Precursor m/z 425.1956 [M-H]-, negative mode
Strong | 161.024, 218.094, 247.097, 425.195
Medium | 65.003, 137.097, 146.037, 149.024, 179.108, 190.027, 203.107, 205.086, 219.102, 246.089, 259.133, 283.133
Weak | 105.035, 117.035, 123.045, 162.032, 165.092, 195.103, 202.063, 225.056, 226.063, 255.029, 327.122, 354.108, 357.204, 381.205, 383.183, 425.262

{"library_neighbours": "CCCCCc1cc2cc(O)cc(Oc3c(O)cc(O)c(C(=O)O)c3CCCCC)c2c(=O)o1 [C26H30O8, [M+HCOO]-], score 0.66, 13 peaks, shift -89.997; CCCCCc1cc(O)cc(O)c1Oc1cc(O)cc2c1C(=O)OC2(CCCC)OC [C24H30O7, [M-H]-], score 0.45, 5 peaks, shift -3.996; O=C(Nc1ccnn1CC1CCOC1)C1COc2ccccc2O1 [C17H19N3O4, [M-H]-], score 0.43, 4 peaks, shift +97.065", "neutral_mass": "426.2042", "formula": "C25H30O6", "fragments": "247.097 C14H15O4-; 246.089 C14H14O4-; 218.094 C13H14O3-; 190.027 C10H6O4-; 161.024 C9H5O3-", "rdbe": "11", "class": "Phenylpropanoids and polyketides / Isocoumarins and derivatives", "smiles": "CCCCCc1cc2cc(O)cc(Oc3c(O)cc(O)cc3CCCCC)c2c(=O)o1", "name": "8-(2,4-dihydroxy-6-pentylphenoxy)-6-hydroxy-3-pentyl-1H-isochromen-1-one", "instrument": "Orbitrap ID-X", "collision_energy": "NCE 20/45/60 merged"}
